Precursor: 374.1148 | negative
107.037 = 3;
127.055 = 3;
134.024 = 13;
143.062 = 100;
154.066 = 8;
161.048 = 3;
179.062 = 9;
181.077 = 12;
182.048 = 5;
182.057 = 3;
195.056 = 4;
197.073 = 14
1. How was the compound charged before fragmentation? [M-H]-
2. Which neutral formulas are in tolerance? C12H19FN7O4P (+0.2 ppm), C21H17N3O4 (+0.5 ppm), C21H23ClFNS (-0.8 ppm), C17H24F2NO2PS (-3.4 ppm), C19H22FN3S2 (-4.9 ppm); 105 CHNOPSFCl formulas within 10 ppm
3. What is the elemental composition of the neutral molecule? C21H17N3O4
4. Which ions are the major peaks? 197.073 C12H9N2O-; 143.062 C9H7N2-; 134.024 C7H4NO2-
5. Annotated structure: O=C(Nc1cccc2cnccc12)C1CC(=O)N(c2ccc3c(c2)OCO3)C1
6. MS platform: Bruker timsTOF Pro 2
7. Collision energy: 60 eV
8. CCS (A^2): 195.1
